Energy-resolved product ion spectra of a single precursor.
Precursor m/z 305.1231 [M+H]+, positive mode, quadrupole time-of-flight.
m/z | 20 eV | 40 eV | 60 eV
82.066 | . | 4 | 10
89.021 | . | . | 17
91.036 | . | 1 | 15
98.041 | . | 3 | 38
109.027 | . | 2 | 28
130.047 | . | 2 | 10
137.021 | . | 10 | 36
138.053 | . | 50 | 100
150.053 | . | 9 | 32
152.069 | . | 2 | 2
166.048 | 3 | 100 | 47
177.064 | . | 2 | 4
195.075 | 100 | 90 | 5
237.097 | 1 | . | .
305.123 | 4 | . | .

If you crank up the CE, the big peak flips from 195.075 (C7H10F3N2O+) to 138.053 (C5H7F3N+).
1. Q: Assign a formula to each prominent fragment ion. 195.075 C7H10F3N2O+; 166.048 C6H7F3NO+; 150.053 C6H7F3N+; 138.053 C5H7F3N+; 137.021 C5H4F3O+; 109.027 C4H4F3+; 91.036 C4H5F2+; 89.021 C4H3F2+
2. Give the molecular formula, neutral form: C12H15F3N4O2
3. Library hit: (3S,4S)-1-[(5-cyclopropyl-1,2,4-oxadiazol-3-yl)methyl]-4-(trifluoromethyl)pyrrolidine-3-carboxamide
4. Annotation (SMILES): NC(=O)C1CN(Cc2noc(C3CC3)n2)CC1C(F)(F)F
